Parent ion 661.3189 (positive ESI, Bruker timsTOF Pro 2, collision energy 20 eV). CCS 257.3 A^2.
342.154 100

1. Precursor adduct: [2M+Na]+
2. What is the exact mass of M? 319.1644
3. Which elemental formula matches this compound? C15H21N5O3
4. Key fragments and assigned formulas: 342.154 C15H21N5NaO3+
